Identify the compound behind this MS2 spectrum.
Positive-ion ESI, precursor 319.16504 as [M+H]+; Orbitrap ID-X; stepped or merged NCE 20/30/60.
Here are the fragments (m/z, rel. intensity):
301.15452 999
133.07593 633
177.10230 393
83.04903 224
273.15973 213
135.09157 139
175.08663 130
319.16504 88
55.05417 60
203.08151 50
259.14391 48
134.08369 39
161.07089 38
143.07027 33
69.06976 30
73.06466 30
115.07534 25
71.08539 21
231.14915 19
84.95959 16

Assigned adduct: [M+H]+. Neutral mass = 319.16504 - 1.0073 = 318.1578 Da.
At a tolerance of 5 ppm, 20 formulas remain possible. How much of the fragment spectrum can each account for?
C15H24F2N2OS +0.1 ppm, 83%
C17H22N2O4 -0.6 ppm, 99%
C8H24FN6O4P -1.0 ppm, 67%
C10H22N8O2S -2.8 ppm, 89%
The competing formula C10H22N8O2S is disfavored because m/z 231.14915, explained by C17H22N2O4 as C14H19N2O+, is not a subformula ion of it.
The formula C17H22N2O4 best accounts for the observed fragments, at -0.6 ppm and RDBE 8.
The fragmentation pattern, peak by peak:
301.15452 C17H21N2O3+, loss of water (H2O)
273.15973 C16H21N2O2+, loss of formic acid (or H2O + CO) (CH2O2)
177.10230 C10H13N2O+, loss of C7H10O3
133.07593 C8H9N2+, loss of C9H14O4
83.04903 C5H7O+, loss of C12H16N2O3
Bond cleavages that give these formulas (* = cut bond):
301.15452 *C(=O)CC(C)(C)CC(=O)Nc1ccc2c(c1)CCN2C(C)=O
273.15973 *CC(C)(C)CC(=O)Nc1ccc2c(c1)CCN2C(C)=O
177.10230 *Nc1ccc2c(c1)CCN2C(C)=O
133.07593 *Nc1ccc2c(c1)CCN2*
To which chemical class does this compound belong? Organoheterocyclic compounds > Indoles and derivatives
This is 5-[(1-acetyl-2,3-dihydro-1H-indol-5-yl)amino]-3,3-dimethyl-5-oxopentanoic acid (C17H22N2O4): CC(=O)N1CCc2cc(NC(=O)CC(C)(C)CC(=O)O)ccc21
